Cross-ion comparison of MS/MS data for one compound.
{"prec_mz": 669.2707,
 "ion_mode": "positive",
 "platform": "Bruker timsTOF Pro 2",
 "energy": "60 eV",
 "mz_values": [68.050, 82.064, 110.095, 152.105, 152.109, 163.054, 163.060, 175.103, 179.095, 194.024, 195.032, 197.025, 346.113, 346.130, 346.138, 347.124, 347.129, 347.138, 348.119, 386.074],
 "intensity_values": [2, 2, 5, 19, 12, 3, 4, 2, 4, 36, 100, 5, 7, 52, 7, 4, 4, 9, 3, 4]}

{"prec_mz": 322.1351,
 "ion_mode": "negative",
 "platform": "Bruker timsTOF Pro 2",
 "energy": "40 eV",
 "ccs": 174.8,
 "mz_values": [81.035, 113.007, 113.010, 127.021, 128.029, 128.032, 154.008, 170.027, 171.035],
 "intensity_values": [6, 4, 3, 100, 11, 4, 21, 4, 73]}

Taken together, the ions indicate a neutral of 323.1407 from 669.2707 as [2M+Na]+; 323.1424 from 322.1351 as [M-H]-.
FORMULA: C14H21N5O2S
FRAGMENTS: from the [M-H]- precursor, 171.035 C5H7N4OS-; 154.008 C5H4N3OS-; 128.029 C4H6N3S-; 113.007 C5H5OS-; 81.035 C5H5O-
SMILES: Cc1nnc(SC(C)c2ncc(C(C)(C)C)o2)n1CC(N)=O
